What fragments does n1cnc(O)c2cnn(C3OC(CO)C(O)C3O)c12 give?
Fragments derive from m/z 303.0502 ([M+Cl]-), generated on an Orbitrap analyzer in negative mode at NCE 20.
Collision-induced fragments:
{125.0461, 82}|{267.0724, 999} [C10H11N4O5-]
